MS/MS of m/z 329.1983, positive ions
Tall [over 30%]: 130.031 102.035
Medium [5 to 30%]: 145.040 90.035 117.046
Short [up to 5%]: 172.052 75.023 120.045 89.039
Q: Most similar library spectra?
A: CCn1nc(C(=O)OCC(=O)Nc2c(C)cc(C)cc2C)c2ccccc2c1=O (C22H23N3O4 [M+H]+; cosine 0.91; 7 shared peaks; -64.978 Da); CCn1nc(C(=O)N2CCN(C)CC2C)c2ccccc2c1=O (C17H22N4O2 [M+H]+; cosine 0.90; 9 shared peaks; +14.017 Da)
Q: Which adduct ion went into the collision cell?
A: [M+H]+
Q: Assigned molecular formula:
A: C18H24N4O2
Q: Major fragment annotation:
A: 145.040 C8H5N2O+, 130.031 C8H4NO+, 117.046 C7H5N2+
Q: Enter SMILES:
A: C1(C)CN(C)CCN1C(=O)c1nn(CCC)c(=O)c2ccccc12
Q: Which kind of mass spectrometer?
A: Bruker timsTOF Pro 2
Q: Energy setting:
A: 60 eV
Q: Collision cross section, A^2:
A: 178.2
